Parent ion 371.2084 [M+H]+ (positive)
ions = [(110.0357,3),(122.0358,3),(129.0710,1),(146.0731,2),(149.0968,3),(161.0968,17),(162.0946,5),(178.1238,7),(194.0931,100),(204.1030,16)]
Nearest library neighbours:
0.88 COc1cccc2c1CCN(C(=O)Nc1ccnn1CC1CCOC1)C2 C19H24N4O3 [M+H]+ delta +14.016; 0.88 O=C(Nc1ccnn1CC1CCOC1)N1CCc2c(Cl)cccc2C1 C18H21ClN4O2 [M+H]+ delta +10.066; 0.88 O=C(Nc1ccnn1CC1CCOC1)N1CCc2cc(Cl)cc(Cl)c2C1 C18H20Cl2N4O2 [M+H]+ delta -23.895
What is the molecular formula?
C20H26N4O3
For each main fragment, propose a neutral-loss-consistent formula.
204.1030 C12H14NO2+, 194.0931 C9H12N3O2+, 178.1238 C11H16NO+, 161.0968 C11H13O+, 110.0357 C4H4N3O+
Propose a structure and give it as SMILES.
COc1cccc2c1CCN(C(=O)Nc1ccnn1CC1CCOC1)CC2
Which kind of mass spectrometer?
Bruker timsTOF Pro 2
Collision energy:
40 eV
CCS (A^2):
263.5
